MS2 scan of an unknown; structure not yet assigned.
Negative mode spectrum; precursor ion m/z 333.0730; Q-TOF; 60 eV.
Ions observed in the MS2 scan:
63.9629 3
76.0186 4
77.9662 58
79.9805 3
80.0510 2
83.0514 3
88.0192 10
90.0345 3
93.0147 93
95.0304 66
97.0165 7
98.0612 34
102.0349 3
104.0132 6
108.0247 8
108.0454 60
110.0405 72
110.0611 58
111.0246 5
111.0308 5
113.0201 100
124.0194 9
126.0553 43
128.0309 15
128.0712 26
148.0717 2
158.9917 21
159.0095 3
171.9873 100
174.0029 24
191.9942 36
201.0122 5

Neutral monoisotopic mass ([M-H]-): 333.0730 + 1.0073 = 334.0803 Da
Mass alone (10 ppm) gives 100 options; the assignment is C13H16F2N2O4S, error +1.2 ppm, RDBE 6.
Working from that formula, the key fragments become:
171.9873 C6H3FNO2S-, loss of C7H12FNO2
113.0201 C6H3F2-, loss of C7H12N2O4S
110.0611 C6H8NO-, loss of C7H7F2NO3S
108.0454 C6H6NO-, loss of C7H9F2NO3S
95.0304 C6H4F-, loss of C7H11FN2O4S
93.0147 C6H2F-, loss of C7H13FN2O4S
77.9662 NO2S-, loss of C13H15F2NO2
What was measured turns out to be C1(CNS(=O)(=O)c2ccc(F)cc2F)(C(N)=O)CCOCC1, i.e. C13H16F2N2O4S.
